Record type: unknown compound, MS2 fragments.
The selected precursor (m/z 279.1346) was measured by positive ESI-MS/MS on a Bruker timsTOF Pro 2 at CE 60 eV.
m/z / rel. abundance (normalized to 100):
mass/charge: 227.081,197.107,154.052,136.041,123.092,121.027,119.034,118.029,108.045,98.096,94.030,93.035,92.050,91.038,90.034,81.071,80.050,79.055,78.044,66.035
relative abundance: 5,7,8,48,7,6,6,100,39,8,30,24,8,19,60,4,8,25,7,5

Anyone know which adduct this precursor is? [M+H]+. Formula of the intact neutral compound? C14H18N2O4. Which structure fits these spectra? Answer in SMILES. CC1(C)OCCC1NC(=O)c1ccc(C(=O)O)c(C)n1.
